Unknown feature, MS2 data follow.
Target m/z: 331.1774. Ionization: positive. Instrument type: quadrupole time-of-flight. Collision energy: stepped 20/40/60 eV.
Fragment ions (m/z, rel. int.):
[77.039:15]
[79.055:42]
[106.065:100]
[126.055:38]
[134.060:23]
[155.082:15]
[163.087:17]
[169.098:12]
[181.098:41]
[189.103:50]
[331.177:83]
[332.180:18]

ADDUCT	[M+H]+
FORMULA	C17H22N4O3
SMILES	CCc1cccc(C(=O)N2CC(N3CC(C(=O)NC)CC3=O)C2)n1
